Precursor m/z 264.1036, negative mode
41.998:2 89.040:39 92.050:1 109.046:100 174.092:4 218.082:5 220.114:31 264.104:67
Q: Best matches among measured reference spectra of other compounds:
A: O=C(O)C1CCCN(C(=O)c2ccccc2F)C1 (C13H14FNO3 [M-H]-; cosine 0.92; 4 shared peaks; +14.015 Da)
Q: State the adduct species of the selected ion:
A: [M-H]-
Q: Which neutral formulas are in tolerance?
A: C14H16FNO3 (-2.1 ppm), C7H13F2N7O2 (+3.8 ppm), C9H19N3O4S (+4.7 ppm); 11 CHNOPSFCl formulas within 5 ppm
Q: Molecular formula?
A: C14H16FNO3
Q: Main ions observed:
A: 220.114 C13H15FNO-; 109.046 C7H6F-; 89.040 C7H5-
Q: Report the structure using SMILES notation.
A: Cc1ccc(C(=O)N2CCC(C)(C(=O)O)C2)c(F)c1
Q: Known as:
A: 1-(2-fluoro-4-methylbenzoyl)-3-methylpyrrolidine-3-carboxylic acid
Q: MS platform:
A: Orbitrap ID-X
Q: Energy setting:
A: merged NCE 20/30/60
